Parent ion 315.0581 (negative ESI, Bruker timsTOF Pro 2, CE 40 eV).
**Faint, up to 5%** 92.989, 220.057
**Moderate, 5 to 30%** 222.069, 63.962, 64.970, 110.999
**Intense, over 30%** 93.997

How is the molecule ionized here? [M-H]-
What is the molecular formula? C13H17ClN2O3S
Moieties: amide; sulfonamide; benzene ring; pyrrolidine; aryl chloride
Compound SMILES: CNS(=O)(=O)CC1CCCN1C(=O)c1cccc(Cl)c1
